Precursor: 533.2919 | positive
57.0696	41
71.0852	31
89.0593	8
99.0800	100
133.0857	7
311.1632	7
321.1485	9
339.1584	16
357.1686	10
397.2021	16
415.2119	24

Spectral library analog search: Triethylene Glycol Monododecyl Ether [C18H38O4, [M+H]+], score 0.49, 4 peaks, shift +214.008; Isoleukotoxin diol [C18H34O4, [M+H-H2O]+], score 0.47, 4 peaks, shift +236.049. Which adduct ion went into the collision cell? [M+H]+. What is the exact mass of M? 532.2836. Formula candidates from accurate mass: C21H35F3N10O3 (+0.1 ppm), C20H46Cl2N8O2S (+0.9 ppm), C30H41FO7 (+1.9 ppm); 121 CHNOPSFCl formulas within 5 ppm. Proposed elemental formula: C30H41FO7. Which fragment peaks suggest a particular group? 57.0696 = butyl cation. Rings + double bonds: 10. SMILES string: CC(C)(C)CC(=O)OCC(=O)C12OC(C)(C)OC1CC1C3CCC4=CC(=O)C=CC4(C)C3(F)C(O)CC12C. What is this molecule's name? Triamcinolone hexacetonide. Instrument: Orbitrap ID-X. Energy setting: NCE 20.
